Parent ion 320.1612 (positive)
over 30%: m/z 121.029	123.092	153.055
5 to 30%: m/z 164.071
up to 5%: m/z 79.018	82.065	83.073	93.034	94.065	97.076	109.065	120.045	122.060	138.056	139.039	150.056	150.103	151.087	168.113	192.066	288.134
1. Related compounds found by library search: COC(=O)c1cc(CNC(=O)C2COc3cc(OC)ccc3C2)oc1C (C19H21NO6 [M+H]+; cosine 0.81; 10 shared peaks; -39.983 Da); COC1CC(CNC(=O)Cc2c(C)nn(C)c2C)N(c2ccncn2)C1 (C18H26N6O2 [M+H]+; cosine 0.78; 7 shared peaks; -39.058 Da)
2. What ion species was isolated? [M+H]+
3. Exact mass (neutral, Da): 319.1532
4. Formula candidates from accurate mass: C16H21N3O4 (+2.2 ppm), C13H25ClF3NO2 (+4.2 ppm), C10H22N7O3P (+5.5 ppm), C11H21F4N3O3 (+6.3 ppm), C17H22FN3S (+6.5 ppm); 31 CHNOPSFCl formulas within 10 ppm
5. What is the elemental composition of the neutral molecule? C16H21N3O4
6. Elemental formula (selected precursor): C16H22N3O4+
7. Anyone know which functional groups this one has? ester, amide, methoxy, furan, pyrazole
8. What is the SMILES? COC(=O)c1cc(CNC(=O)C(C)c2c(C)n[nH]c2C)oc1C
9. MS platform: Bruker timsTOF Pro 2
10. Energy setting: 40 eV
11. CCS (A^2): 170.2
